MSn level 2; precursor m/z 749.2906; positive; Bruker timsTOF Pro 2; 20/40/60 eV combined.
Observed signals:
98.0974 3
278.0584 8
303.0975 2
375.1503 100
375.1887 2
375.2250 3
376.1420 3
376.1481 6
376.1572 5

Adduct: [2M+H]+
Formula: C18H22N4O3S
Smiles: C(=O)(c1nccc2c(S(N)(=O)=O)cccc12)N1CCN(CC2CC2)CC1
Name: 1-[4-(cyclopropylmethyl)piperazine-1-carbonyl]isoquinoline-5-sulfonamide
